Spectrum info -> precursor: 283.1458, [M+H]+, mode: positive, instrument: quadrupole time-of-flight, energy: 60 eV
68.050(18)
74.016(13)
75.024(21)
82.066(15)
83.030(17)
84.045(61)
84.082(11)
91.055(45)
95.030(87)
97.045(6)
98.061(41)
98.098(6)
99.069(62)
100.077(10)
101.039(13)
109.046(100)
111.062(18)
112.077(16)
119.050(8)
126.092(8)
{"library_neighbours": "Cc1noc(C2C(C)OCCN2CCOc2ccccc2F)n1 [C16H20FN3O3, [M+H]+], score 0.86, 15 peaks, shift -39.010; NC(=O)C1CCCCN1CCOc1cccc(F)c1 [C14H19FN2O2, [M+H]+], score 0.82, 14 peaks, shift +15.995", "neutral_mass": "282.1380", "formula": "C14H19FN2O3", "precursor_ion": "C14H20FN2O3+", "smiles": "CC1OCCN(CCOc2ccc(F)cc2)C1C(N)=O"}
